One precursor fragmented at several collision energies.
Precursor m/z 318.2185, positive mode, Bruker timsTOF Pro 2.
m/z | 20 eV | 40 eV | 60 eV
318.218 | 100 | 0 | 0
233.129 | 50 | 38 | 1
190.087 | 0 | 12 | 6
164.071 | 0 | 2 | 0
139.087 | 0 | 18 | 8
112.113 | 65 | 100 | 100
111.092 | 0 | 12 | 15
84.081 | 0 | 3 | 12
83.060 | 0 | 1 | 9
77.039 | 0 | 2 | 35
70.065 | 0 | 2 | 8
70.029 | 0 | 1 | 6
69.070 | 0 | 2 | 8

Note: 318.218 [C18H28N3O2+] is the top peak at low CE, replaced by 112.113 [C7H14N+] once the energy is high.
Name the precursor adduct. [M+H]+. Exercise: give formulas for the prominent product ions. 233.129 C13H17N2O2+; 190.087 C11H12NO2+; 139.087 C7H11N2O+; 112.113 C7H14N+; 111.092 C6H11N2+; 84.081 C5H10N+; 77.039 C6H5+. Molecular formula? C18H27N3O2. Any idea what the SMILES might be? O=C(Oc1ccccc1)N1CCN(CCN2CCCCC2)CC1.
